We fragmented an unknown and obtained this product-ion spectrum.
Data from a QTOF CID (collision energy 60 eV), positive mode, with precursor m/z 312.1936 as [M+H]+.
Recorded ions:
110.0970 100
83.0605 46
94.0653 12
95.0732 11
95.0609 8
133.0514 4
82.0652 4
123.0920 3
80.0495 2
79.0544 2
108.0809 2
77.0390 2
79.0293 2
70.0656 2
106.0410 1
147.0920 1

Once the [M+H]+ adduct is accounted for, M = 312.1936 - 1.0073 = 311.1863 Da.
Considering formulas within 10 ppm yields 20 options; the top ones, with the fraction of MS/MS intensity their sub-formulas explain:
C16H21N7 +1.5 ppm, 100%
C15H25N3O4 +5.8 ppm, 100%
C13H25N7S -9.3 ppm, 100%
Rather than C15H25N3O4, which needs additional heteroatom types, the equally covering C16H21N7 is selected (+1.5 ppm, RDBE 10).
Identify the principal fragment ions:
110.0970 C7H12N+, loss of C9H10N6
95.0732 C6H9N+, loss of C10H13N6
95.0609 C5H7N2+, loss of C11H15N5
94.0653 C6H8N+, loss of C10H14N6
83.0605 C4H7N2+, loss of C12H15N5
Structural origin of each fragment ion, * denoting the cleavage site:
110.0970 *CC1CCCN(C)C1*
95.0732 *C1CCCN(C)C1*
95.0609 *C(*)c1cncn1C
94.0653 *C1CCCN(C)C1*
Annotation: n1ccnc(NCC2CCCN(C)C2c2cncn2C)c1C#N, C16H21N7
